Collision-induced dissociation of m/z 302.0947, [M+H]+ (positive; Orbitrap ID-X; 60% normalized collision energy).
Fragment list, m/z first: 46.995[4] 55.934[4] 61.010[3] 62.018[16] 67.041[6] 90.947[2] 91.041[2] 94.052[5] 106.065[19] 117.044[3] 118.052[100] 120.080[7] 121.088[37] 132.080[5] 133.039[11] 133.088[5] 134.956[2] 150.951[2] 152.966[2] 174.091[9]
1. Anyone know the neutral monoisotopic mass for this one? 301.0885
2. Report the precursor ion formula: C15H16N3O2S+
3. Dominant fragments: 121.088 C8H11N+; 120.080 C8H10N+; 118.052 C7H6N2+; 106.065 C7H8N+
4. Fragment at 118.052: C7H6N2+
5. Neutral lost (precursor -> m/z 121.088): C7H5N2O2S
6. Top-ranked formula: C15H15N3O2S
7. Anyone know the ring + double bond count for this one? 10
8. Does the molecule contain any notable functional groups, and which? aniline nitrogen; sulfonamide; benzene ring; pyridine
9. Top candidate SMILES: Cc1ccc(C)c(NS(=O)(=O)c2c[nH]c3ncccc23)c1
